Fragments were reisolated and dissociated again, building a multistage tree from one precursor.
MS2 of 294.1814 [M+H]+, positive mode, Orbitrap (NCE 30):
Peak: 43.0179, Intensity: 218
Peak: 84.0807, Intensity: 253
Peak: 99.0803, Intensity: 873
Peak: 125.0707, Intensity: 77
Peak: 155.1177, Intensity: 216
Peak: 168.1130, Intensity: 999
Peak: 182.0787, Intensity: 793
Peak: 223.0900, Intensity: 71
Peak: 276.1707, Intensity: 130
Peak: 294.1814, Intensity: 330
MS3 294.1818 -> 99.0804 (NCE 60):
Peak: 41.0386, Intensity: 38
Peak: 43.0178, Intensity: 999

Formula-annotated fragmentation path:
C15H24N3O3+ -(C9H13N3O2)-> C6H11O+
Formula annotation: C15H23N3O3. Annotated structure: CC1CC(C)C(C(=O)Nc2cc(C3CCCOC3)[nH]n2)O1.
